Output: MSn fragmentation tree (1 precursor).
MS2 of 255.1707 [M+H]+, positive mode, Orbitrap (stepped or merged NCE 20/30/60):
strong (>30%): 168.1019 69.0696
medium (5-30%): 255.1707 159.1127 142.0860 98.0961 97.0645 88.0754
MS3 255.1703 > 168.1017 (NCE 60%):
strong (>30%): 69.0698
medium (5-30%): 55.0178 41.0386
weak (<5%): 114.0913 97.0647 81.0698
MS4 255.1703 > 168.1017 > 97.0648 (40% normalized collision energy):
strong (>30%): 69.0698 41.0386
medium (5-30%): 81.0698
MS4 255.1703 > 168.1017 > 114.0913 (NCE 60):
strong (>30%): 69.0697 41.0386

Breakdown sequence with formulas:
C13H23N2O3+ -(C4H9NO)-> C9H14NO2+ -(C3H5NO)-> C6H9O+
C13H23N2O3+ -(C4H9NO)-> C9H14NO2+ -(C3H2O)-> C6H12NO+
Molecular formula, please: C13H22N2O3. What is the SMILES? O=C(NCCC(=O)N1CCOCC1)C1CCCC1.
